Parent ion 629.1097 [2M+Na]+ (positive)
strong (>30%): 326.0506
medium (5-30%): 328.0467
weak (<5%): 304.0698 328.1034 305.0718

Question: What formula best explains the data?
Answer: C12H17NO4S2
Question: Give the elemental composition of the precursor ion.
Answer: C24H34N2NaO8S4+
Question: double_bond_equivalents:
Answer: 5
Question: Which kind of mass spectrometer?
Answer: Bruker timsTOF Pro 2
Question: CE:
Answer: 20 eV
Question: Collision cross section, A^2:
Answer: 231.8
